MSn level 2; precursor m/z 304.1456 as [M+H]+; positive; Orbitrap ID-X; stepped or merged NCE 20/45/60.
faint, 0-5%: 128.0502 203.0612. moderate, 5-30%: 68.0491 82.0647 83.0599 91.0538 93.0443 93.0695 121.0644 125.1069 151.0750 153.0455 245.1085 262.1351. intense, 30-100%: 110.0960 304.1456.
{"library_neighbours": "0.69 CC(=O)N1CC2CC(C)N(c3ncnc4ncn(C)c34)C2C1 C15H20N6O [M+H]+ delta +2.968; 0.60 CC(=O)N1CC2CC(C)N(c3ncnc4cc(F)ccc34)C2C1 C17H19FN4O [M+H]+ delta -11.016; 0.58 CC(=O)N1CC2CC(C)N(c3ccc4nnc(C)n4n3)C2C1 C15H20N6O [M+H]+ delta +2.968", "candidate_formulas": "C16H18FN3O2 (+0.1 ppm), C13H22ClF4N (+2.1 ppm), C9H18FN9S (-2.2 ppm), C11H19ClFN7 (+2.9 ppm), C19H17N3O (+3.8 ppm); 14 CHNOPSFCl formulas within 5 ppm", "formula": "C16H18FN3O2", "precursor_ion": "C16H19FN3O2+", "neutral_losses": "C2H2O (ketene) to 262.1351", "groups": "amide, benzene ring, pyrrolidine, aryl fluoride", "smiles": "CC(=O)N1CC2CC(C)N(c3nc4ccc(F)cc4o3)C2C1"}
